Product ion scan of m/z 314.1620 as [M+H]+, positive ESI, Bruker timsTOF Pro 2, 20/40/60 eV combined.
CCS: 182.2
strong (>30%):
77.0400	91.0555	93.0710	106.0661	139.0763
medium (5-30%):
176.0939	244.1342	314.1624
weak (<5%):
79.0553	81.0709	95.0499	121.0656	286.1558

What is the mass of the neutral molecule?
313.1539
Precursor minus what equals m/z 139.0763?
C8H9N5
Do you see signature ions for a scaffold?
91.0555 = benzyl/tropylium, 77.0400 = phenyl
Chemical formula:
C16H19N5O2
From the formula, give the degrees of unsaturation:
10
Functional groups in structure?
amide, benzene ring
In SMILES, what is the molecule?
O=C(Nc1ccc(Cc2nnn[nH]2)cc1)C1CC12CCOCC2
